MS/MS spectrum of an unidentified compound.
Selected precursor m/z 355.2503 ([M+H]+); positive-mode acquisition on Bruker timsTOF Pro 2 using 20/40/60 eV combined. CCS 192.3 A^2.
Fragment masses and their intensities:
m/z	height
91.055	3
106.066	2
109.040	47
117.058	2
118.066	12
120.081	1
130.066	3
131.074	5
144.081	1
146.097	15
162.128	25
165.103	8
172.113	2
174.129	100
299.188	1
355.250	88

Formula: C21H30N4O
Groups: amide, aniline nitrogen, benzene ring, piperidine, pyrazole
Smiles: Cc1c(C(=O)NCc2ccccc2N2CCCCC2)cnn1C(C)(C)C
